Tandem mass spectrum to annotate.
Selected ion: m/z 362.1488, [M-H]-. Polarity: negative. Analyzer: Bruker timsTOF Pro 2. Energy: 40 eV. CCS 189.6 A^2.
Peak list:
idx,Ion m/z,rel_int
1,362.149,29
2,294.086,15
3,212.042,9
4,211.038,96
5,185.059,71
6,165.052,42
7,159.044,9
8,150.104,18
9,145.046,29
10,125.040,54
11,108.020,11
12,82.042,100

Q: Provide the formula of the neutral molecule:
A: C19H20F3N3O
Q: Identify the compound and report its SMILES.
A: O=C(Nc1ccnn1C1CCCC1)C1CC1c1ccccc1C(F)(F)F
